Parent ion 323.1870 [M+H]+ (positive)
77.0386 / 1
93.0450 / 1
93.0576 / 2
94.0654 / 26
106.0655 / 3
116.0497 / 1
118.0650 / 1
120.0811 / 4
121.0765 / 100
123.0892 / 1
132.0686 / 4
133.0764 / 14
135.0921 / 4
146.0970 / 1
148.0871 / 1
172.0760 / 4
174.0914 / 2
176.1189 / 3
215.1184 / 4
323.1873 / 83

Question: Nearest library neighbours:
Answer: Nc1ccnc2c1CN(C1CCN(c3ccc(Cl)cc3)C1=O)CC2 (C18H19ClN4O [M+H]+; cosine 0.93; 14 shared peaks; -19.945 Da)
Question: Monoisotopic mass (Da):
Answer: 322.1794
Question: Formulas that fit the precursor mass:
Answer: C19H22N4O (+1.1 ppm), C19H30S2 (+2.6 ppm), C18H27ClN2O (-4.6 ppm), C16H32ClO2P (-9.7 ppm); 25 CHNOPSFCl formulas within 10 ppm
Question: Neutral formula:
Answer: C19H22N4O
Question: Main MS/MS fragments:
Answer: 215.1184 C13H15N2O+; 172.0760 C11H10NO+; 135.0921 C8H11N2+; 133.0764 C8H9N2+; 132.0686 C8H8N2+; 121.0765 C7H9N2+; 120.0811 C8H10N+; 94.0654 C6H8N+
Question: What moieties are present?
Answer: lactam, tertiary amine, benzene ring, pyridine
Question: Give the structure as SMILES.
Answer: C1(N2CCc3nccc(N)c3C2)CCN(c2ccc(C)cc2)C1=O
Question: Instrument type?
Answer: Bruker timsTOF Pro 2
Question: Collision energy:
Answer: stepped 20/40/60 eV
Question: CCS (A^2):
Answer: 182.2
